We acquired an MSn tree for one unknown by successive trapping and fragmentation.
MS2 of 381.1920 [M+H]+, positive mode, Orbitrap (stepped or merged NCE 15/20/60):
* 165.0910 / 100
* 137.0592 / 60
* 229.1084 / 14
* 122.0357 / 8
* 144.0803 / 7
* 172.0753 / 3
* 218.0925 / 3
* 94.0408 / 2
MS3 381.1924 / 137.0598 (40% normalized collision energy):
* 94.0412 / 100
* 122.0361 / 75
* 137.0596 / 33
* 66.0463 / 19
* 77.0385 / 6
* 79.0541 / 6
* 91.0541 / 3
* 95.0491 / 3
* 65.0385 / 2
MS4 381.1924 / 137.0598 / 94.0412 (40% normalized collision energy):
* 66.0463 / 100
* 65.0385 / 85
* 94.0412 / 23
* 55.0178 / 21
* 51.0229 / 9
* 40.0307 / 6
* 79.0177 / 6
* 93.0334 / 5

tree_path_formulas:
C21H25N4O3+, minus C13H16N4O gives C8H9O2+, minus C2H3O gives C6H6O+
Formula: C21H24N4O3
Smiles: CCOc1cc(CNC(=O)c2cn(-c3ccc(C)c(C)c3)nn2)ccc1OC
Name: 1-(3,4-dimethylphenyl)-N-(3-ethoxy-4-methoxybenzyl)-1H-1,2,3-triazole-4-carboxamide
